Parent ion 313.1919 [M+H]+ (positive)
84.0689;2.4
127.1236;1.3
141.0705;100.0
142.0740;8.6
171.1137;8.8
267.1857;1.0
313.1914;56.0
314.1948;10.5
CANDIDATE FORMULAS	C14H27F3N2S (-0.3 ppm), C19H24N2O2 (+2.7 ppm), C13H26F2N2O4 (-4.6 ppm), C14H30FO4P (-6.2 ppm), C16H25F5 (-9.7 ppm); 25 CHNOPSFCl formulas within 10 ppm
FORMULA	C19H24N2O2
SMILES	CCC(C(=O)O)N1CCN(Cc2cccc3ccccc23)CC1
INSTRUMENT	Bruker timsTOF Pro 2
COLLISION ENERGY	20 eV
CCS	176.3
